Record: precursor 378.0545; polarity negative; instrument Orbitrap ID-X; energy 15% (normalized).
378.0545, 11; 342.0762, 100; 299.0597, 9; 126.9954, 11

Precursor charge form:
[M+Cl]-
What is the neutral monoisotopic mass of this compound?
343.0836
Suggest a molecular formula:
C16H14ClN5O2
Peak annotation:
342.0762 C16H13ClN5O2-; 126.9954 C6H4ClO-
Can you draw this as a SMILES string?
c1cc(Cl)ccc1OCC(=O)NCc1nnnn1-c1ccccc1
